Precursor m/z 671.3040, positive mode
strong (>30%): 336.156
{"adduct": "[2M+H]+", "formula": "C16H21N3O5", "precursor_ion": "C32H43N6O10+", "fragments": "336.156 C16H22N3O5+", "instrument": "Bruker timsTOF Pro 2", "collision_energy": "20 eV", "ccs": "236.2"}
